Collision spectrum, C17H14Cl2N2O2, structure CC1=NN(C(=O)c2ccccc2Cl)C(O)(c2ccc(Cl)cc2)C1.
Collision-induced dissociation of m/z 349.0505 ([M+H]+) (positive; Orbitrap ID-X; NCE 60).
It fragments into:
"125.0148","3" = C7H6Cl+ | "129.0097","7" | "138.9940","100" = C7H4ClO+ | "139.0054","19"
